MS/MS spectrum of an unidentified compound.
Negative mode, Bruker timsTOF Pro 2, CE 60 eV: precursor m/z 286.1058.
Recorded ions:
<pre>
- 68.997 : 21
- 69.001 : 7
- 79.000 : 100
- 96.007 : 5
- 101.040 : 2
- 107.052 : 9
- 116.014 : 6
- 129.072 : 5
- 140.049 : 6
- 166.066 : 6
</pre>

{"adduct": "[M-H]-", "formula": "C14H16F3NO2", "groups": "amide, benzene ring, trifluoromethyl", "smiles": "O=C(COCC(F)(F)F)NC1CC1Cc1ccccc1"}
